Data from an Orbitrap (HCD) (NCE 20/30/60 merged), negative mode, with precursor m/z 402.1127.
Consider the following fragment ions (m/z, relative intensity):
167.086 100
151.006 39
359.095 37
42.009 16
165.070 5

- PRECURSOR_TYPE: [M-H]-
- What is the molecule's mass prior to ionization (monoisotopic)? 403.1200
- What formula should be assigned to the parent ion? C22H17ClN5O-
- Which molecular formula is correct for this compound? C22H18ClN5O
- Which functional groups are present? amide; benzene ring; aryl chloride
- Resolved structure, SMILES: O=C(NCc1nnnn1-c1ccc(Cl)cc1)C(c1ccccc1)c1ccccc1
